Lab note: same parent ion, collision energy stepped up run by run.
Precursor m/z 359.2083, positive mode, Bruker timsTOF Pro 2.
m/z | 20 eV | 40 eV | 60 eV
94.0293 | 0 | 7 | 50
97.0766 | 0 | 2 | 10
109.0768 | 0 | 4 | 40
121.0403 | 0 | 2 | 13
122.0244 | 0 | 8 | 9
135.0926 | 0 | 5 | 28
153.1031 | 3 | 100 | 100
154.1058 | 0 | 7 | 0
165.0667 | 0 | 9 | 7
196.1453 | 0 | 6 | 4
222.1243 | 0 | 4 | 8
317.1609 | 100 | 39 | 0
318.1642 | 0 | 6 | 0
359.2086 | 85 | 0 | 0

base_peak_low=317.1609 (C16H21N4O3+); base_peak_high=153.1031 (C8H13N2O+)
Adduct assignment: [M+H]+. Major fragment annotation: 317.1609 C16H21N4O3+, 153.1031 C8H13N2O+, 135.0926 C8H11N2+, 121.0403 C6H5N2O+, 109.0768 C6H9N2+, 94.0293 C5H4NO+. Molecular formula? C19H26N4O3. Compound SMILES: Cc1cc(C)n(CC2CN(C(=O)c3cccc(OC(C)C)n3)CCO2)n1. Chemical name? 2-[(3,5-dimethyl-1H-pyrazol-1-yl)methyl]-4-[6-(propan-2-yloxy)pyridine-2-carbonyl]morpholine.
